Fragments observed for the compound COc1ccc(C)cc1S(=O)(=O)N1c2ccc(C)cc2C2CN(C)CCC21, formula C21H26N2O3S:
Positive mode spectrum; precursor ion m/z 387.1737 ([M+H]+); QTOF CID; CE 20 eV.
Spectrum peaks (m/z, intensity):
387.1741 (965, C21H27N2O3S+), 202.1472 (999, C13H18N2+), 201.1392 (52, C13H17N2+), 158.0970 (61, C11H12N+)
